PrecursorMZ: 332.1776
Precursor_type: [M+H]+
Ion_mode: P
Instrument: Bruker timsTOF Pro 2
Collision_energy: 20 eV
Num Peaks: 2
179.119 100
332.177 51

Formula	C18H22FN3O2
Groups	amide, tertiary amine, benzene ring, piperidine, aryl fluoride
Smiles	Cc1ccc(NC(=O)C(C)N2CCC(c3ncco3)CC2)cc1F
